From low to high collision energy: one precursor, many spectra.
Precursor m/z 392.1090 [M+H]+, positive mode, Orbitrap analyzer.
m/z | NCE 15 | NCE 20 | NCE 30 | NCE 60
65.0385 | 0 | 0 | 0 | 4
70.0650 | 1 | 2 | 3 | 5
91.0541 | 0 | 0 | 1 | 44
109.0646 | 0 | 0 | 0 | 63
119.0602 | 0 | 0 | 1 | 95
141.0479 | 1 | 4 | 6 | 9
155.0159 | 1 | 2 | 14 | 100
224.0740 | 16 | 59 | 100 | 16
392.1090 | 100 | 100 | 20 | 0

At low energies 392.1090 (C18H22N3O3S2+) dominates the spectrum; 155.0159 (C7H7O2S+) does so at high energies.
Formula: C18H21N3O3S2
Smiles: Cc1ccc(S(=O)(=O)N2CCCC2C(=O)Nc2nc3c(s2)CCC3)cc1
